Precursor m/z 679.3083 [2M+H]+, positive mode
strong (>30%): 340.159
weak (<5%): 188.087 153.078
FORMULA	C15H19F2N5O2
PRECURSOR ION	C30H39F4N10O4+
GROUPS	urea, benzene ring
SMILES	CC(NC(=O)N(C)Cc1cccc(OC(F)F)c1)c1nncn1C
INSTRUMENT	Bruker timsTOF Pro 2
COLLISION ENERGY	20 eV
CCS	235.2
